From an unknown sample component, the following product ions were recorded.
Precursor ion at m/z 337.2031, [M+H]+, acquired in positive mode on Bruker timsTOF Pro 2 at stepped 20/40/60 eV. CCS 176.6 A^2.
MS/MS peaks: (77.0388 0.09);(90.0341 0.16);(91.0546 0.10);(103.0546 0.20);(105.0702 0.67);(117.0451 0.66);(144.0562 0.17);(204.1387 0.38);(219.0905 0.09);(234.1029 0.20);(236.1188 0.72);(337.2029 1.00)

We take [M+H]+, so the intact neutral weighs 337.2031 - 1.0073 = 336.1958 Da.
Exam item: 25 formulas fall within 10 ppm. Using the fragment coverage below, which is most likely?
C17H25FN4O2 -1.0 ppm, 70%
C20H24N4O +2.4 ppm, 97%
C18H29N2O2P -2.5 ppm, 66%
C13H21FN10 +7.0 ppm, 86%
C17H28N4OS -7.6 ppm, 70%
The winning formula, C20H24N4O, shows a +2.4 ppm deviation and RDBE 11.
Product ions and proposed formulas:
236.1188 C15H14N3+, loss of C5H11NO
234.1029 C15H12N3+, loss of C5H13NO
204.1387 C13H18NO+, loss of C7H7N3
144.0562 C8H6N3+, loss of C12H19NO
117.0451 C7H5N2+, loss of C13H20N2O
105.0702 C8H9+, loss of C12H16N4O
103.0546 C8H7+, loss of C12H18N4O
Pretty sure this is 2-{[(2-{[2-(hydroxymethyl)pyrrolidin-1-yl]methyl}phenyl)methyl]amino}-6-methylpyridine-3-carbonitrile, C20H24N4O, SMILES Cc1ccc(C#N)c(NCc2ccccc2CN2CCCC2CO)n1.
Stereochemistry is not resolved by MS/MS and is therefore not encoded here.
